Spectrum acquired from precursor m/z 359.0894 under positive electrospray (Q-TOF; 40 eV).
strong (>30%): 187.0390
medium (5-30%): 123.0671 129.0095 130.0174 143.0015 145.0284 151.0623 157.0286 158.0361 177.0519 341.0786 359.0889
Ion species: [M+H]+. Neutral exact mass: 358.0808. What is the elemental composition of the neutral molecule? C15H14ClF3N4O. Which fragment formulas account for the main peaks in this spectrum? 341.0786 C15H13ClF3N4+, 187.0390 C6H8ClN4O+, 151.0623 C6H7N4O+. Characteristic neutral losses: H2O (water) to 341.0786. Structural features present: alcohol, benzene ring, pyrrolidine, pyrimidine, trifluoromethyl, aryl chloride. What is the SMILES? Nc1ncnc(N2CC(O)CC2c2ccccc2C(F)(F)F)c1Cl.
